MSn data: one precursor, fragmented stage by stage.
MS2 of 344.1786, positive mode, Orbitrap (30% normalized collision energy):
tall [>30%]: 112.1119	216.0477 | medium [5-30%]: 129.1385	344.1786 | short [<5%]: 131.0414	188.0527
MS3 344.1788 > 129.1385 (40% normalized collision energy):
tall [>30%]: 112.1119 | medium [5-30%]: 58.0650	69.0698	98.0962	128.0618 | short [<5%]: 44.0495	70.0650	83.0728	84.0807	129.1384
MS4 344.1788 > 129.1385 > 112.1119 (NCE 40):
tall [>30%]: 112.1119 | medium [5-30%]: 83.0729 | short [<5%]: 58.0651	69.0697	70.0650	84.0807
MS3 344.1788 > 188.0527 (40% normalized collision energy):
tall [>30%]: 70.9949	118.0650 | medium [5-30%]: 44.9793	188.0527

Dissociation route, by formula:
C19H26N3OS+ -(C12H9NOS)-> C7H17N2+ -(H3N)-> C7H14N+
C19H26N3OS+ -(C8H16N2O)-> C11H10NS+
Q: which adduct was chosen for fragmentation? [M+H]+. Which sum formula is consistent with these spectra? C19H25N3OS. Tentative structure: Cc1ccc(-c2nc(CC(=O)NCC3CCN(C)CC3)cs2)cc1.
